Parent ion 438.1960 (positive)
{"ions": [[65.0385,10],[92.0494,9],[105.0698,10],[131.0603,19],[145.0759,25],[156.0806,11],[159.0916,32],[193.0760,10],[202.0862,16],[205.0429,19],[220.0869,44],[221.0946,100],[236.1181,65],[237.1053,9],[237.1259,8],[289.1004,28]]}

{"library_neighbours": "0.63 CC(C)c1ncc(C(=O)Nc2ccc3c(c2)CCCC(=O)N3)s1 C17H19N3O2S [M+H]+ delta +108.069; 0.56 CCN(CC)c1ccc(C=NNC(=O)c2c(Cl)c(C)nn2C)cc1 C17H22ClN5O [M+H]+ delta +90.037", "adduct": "[M+H]+", "neutral_mass": "437.1885", "candidate_formulas": "C23H27N5O2S (+0.4 ppm), C17H34F3NO4S2 (+1.3 ppm), C18H28ClN9S (+2.4 ppm), C13H34ClFN7O2PS (-4.0 ppm), C15H26ClF2N9O2 (+4.8 ppm); 75 CHNOPSFCl formulas within 5 ppm", "formula": "C23H27N5O2S", "fragments": "236.1181 C15H14N3+; 159.0916 C10H11N2+; 145.0759 C9H9N2+", "rdbe": "13", "class": "Sulfanilides", "groups": "aniline nitrogen, sulfonamide, benzene ring, imidazole, pyrazole", "name": "1-ETHYL-N-{3-[2-(1-PROPYL-1H-1,3-BENZODIAZOL-2-YL)ETHYL]PHENYL}-1H-PYRAZOLE-4-SULFONAMIDE", "smiles": "CCCn1c(CCc2cccc(NS(=O)(=O)c3cnn(CC)c3)c2)nc2ccccc21", "instrument": "Orbitrap ID-X, MSn scans merged into one pseudo-MS2", "collision_energy": "NCE 20/40/45/60 merged"}
